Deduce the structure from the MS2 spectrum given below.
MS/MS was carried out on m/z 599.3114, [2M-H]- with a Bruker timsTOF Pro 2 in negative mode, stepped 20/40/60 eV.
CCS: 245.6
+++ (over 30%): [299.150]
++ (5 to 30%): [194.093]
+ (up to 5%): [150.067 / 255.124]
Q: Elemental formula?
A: C16H20N4O2
Q: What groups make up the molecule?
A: amide, pyridine, pyrazole
Q: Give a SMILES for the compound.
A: CC1Cc2c(C(=O)NCCc3cccnc3)n[nH]c2C(C)O1
